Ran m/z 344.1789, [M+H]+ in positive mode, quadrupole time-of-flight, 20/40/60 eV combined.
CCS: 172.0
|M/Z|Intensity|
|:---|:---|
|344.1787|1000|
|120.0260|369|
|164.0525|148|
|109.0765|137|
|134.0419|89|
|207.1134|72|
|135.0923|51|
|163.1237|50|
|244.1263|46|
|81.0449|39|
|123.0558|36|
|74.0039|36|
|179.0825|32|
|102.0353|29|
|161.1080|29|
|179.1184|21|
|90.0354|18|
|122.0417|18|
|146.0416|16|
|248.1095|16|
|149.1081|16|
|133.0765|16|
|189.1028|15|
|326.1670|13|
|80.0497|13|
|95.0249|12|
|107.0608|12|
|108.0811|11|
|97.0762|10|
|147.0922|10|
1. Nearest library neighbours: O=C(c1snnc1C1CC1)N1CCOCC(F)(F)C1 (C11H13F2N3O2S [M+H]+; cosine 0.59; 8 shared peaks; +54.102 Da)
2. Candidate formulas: C11H21N9O4 (-0.1 ppm), C16H23F2N3O3 (+2.6 ppm), C10H26ClN7O4 (-5.4 ppm); 42 CHNOPSFCl formulas within 10 ppm
3. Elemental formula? C16H23F2N3O3
4. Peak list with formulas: 244.1263 C11H16F2N3O+; 164.0525 C6H8F2NO2+; 134.0419 C5H6F2NO+; 123.0558 C6H7N2O+; 120.0260 C4H4F2NO+; 109.0765 C6H9N2+; 81.0449 C4H5N2+
5. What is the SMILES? CCn1cc(C2OCCCC2C(=O)N2CCOCC(F)(F)C2)cn1
